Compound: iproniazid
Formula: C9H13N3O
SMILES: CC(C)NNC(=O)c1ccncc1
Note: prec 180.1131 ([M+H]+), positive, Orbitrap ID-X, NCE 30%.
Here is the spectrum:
79.0414;8 "C5H5N+", 80.0492;12 "C5H6N+", 106.0285;11 "C6H4NO+", 120.0555;12 "C6H6N3+", 121.0395;84 "C6H5N2O+", 137.0583;20 "C6H7N3O+", 138.0661;100 "C6H8N3O+", 180.1134;15 "C9H14N3O+"
